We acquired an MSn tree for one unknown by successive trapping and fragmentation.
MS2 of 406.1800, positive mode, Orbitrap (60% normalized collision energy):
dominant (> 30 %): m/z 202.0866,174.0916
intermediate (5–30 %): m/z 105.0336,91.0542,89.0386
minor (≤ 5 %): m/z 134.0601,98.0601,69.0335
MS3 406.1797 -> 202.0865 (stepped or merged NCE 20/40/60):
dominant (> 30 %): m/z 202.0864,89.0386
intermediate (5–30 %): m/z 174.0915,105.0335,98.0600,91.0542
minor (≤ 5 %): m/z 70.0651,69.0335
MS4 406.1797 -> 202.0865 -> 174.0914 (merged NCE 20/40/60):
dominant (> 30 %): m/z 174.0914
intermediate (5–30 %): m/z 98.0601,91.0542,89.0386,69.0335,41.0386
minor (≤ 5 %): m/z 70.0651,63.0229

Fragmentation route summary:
C20H28N3O4S+ -(C8H16N2O2S)-> C12H12NO2+ -(CO)-> C11H12NO+
Question: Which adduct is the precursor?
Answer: [M+H]+
Question: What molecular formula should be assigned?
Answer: C20H27N3O4S
Question: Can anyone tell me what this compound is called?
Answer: 2-(1-{4-[(2-oxopyrrolidin-1-yl)methyl]benzoyl}piperidin-3-yl)-1lambda6,2-thiazolidine-1,1-dione
Question: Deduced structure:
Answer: O=C1CCCN1Cc1ccc(C(=O)N2CCCC(N3CCCS3(=O)=O)C2)cc1
